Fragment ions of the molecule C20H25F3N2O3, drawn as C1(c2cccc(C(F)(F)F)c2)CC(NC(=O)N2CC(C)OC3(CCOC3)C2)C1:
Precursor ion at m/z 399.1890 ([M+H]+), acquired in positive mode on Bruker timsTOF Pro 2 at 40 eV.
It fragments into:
intense (>30%) at m/z 158.1184 [C8H16NO2+], 83.0502 [C5H7O+], 88.0767 [C4H10NO+], 199.0739 [C11H10F3+], 140.1076 [C8H14NO+].
moderate (5-30%) at m/z 70.0663 [C4H8N+], 112.1130 [C7H14N+], 179.0676, 110.0975 [C7H12N+], 159.0423 [C8H6F3+], 101.0606 [C5H9O2+], 98.0607 [C5H8NO+].
CCS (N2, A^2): 202.4
